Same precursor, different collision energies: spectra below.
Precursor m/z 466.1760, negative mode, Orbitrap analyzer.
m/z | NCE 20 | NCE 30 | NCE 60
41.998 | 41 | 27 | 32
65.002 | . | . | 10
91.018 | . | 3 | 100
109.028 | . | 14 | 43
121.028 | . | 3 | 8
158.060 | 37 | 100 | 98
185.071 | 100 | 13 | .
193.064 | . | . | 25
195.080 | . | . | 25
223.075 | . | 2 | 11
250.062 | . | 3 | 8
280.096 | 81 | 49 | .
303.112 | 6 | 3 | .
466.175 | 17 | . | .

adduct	[M-H]-
fragments	280.096 C17H14NO3-, 185.071 C11H9N2O-, 158.060 C10H8NO-, 41.998 CNO-
formula	C28H25N3O4
smiles	CN1C(=O)c2ccccc2C(C(=O)NCCc2c[nH]c3ccccc23)C1c1ccc2c(c1)OCO2
